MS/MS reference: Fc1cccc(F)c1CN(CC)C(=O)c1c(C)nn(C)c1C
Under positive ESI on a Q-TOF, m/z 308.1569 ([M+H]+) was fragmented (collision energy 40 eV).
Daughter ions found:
109.077(3);110.085(5);122.048(2);127.036(100);137.072(39)
Ion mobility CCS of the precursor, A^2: 166.7
